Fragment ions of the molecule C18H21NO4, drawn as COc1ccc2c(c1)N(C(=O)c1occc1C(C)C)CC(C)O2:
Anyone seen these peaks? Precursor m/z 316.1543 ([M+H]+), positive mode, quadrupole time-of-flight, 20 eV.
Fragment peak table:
316.155 50% C18H22NO4+
206.082 40% C11H12NO3+
178.087 100% C10H12NO2+
137.060 73% C8H9O2+
